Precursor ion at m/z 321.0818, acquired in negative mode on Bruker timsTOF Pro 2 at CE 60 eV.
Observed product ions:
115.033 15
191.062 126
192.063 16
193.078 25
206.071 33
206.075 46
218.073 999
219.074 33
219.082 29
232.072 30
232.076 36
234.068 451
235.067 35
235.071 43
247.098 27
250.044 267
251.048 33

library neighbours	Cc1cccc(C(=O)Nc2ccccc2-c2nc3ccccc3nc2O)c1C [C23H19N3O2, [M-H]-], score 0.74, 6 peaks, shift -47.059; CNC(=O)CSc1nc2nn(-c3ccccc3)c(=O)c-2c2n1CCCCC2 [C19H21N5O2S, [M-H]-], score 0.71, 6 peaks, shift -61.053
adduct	[M-H]-
formula	C17H14N4OS
fragments	250.044 C14H8N3S-; 218.073 C14H8N3-
rdbe	13
groups	amide; thioether; benzene ring; imidazole; pyrimidine
smiles	CNC(=O)CSc1nc2ccccc2c2nc3ccccc3n12
